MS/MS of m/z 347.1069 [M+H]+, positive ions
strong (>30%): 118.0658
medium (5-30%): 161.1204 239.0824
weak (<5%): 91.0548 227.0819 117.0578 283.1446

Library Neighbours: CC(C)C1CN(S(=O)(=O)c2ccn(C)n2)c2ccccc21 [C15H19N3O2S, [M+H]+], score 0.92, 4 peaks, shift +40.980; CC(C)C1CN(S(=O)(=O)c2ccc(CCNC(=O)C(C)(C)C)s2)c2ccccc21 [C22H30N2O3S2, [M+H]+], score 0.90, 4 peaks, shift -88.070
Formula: C17H18N2O4S
Rdbe: 10
Name: 2-{[3-(propan-2-yl)-2,3-dihydro-1H-indol-1-yl]sulfonyl}pyridine-4-carboxylic acid
Smiles: CC(C)C1CN(S(=O)(=O)c2cc(C(=O)O)ccn2)c2ccccc21
Instrument: Bruker timsTOF Pro 2
Collision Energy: 40 eV
Ccs: 176.8
